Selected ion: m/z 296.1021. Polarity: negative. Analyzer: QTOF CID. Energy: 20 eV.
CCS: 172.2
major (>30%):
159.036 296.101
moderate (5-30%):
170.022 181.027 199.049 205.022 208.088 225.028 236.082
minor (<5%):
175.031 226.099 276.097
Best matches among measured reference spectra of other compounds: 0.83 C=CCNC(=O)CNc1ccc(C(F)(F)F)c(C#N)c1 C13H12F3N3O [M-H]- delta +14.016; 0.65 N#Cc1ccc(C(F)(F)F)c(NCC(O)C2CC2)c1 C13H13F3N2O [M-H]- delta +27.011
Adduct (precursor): [M-H]-
Mass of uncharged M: 297.1089
Which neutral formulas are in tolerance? C14H14F3N3O (+1.6 ppm), C12H19F3NO2P (-4.0 ppm), C13H19ClF3NO (-4.5 ppm), C10H21Cl2N5O (-9.9 ppm); 33 CHNOPSFCl formulas within 10 ppm
Composition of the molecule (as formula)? C14H14F3N3O
Annotate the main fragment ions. 225.028 C10H4F3N2O-; 170.022 C8H3F3N-; 159.036 C9H4FN2-
Best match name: 2-{[3-cyano-4-(trifluoromethyl)phenyl]amino}-N-(cyclopropylmethyl)acetamide
SMILES: C1CC1CNC(=O)CNc1ccc(C(F)(F)F)c(C#N)c1
